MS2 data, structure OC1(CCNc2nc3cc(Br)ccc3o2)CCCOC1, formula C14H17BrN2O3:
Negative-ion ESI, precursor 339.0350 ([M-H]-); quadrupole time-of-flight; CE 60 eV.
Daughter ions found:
HIGH: [78.919 209.944 210.952]
LOW: [131.025 195.940 211.935]
CCS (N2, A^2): 173.1
